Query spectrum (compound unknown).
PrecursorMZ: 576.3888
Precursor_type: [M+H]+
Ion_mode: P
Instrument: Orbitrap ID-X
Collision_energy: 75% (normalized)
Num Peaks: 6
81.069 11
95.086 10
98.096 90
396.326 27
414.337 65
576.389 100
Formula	C33H53NO7
Smiles	CC1CCC2C(C)C3CCC4C(CC5C4CC(=O)C4CCC(OC6OC(CO)C(O)C(O)C6O)CC45C)C3CN2C1
Name	6-oxocevan-2-yl hexopyranoside
